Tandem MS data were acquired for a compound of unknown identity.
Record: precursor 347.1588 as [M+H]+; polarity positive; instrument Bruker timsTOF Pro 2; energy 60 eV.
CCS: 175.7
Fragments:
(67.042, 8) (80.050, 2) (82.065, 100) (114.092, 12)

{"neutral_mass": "346.1504", "precursor_ion": "C16H22F3N2O3+", "fragments": "114.092 C6H12NO+; 82.065 C5H8N+; 67.042 C4H5N+", "formula": "C16H21F3N2O3", "rdbe": "6", "smiles": "COC1CC(C(=O)NCCOc2ccccc2C(F)(F)F)N(C)C1", "name": "(2S,4S)-4-methoxy-1-methyl-N-{2-[2-(trifluoromethyl)phenoxy]ethyl}pyrrolidine-2-carboxamide"}
